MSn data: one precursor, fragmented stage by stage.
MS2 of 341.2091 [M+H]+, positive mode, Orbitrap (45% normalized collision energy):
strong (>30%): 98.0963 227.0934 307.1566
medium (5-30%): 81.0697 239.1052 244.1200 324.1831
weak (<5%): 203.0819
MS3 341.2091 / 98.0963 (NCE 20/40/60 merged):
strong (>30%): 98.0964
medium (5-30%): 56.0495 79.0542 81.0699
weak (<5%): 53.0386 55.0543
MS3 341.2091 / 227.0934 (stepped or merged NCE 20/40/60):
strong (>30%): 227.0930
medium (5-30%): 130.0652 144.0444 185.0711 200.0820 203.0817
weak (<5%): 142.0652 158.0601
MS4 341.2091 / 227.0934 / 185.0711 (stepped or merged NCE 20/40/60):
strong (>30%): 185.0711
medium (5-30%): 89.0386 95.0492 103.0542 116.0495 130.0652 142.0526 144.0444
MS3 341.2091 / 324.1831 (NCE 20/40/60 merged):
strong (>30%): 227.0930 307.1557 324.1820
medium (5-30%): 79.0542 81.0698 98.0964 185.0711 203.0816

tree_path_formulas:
C18H25N6O+, minus C12H13N5O gives C6H12N+
C18H25N6O+, minus C6H14N2 gives C12H11N4O+, minus CH2N2 gives C11H9N2O+
C18H25N6O+, minus H3N gives C18H22N5O+
What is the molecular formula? C18H24N6O
Canonical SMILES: C1(Nc2ncc(C(N)=O)c(Nc3cccc(C)c3)n2)CCCCC1N
